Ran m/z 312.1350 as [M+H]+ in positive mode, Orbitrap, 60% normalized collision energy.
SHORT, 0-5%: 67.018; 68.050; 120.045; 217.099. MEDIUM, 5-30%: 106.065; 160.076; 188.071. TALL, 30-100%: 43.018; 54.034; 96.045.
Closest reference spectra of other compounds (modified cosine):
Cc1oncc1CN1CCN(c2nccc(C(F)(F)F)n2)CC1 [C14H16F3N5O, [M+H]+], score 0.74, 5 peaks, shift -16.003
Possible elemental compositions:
C9H19ClFN7O2 (+1.4 ppm), C17H17N3O3 (+2.4 ppm), C9H18F5N3O3 (+2.9 ppm); 17 CHNOPSFCl formulas within 5 ppm
What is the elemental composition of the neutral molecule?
C17H17N3O3
Product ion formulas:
188.071 C11H10NO2+, 160.076 C10H10NO+, 120.045 C7H6NO+, 106.065 C7H8N+, 96.045 C5H6NO+, 68.050 C4H6N+, 54.034 C3H4N+, 43.018 C2H3O+
